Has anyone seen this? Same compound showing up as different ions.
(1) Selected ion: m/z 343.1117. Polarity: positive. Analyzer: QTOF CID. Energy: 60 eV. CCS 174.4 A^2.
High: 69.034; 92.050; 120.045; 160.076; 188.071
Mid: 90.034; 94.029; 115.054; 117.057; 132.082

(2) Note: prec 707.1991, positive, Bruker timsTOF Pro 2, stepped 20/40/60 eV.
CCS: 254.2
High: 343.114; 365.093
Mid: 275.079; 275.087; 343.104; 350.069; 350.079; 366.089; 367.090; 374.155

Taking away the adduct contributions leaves 342.1044 from 343.1117 as [M+H]+, 342.1049 from 707.1991 as [2M+Na]+.
Give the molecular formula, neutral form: C18H18N2O3S. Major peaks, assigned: from the [2M+Na]+ precursor, 365.093 C18H18N2NaO3S+, 275.079 C15H12N2NaO2+. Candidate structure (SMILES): CS(=O)c1ccc(NC(=O)c2cccc(NC(=O)C3CC3)c2)cc1.
